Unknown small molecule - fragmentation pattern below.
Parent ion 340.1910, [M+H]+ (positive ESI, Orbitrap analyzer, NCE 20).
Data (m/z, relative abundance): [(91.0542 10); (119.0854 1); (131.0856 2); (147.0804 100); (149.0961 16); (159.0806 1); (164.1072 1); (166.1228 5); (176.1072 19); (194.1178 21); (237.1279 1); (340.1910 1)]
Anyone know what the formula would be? C21H25NO3. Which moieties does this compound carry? amide; alcohol; benzene ring. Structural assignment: c1ccc2c(c1)C(NC(=O)C(C)(O)CCc1ccccc1)CCCO2.
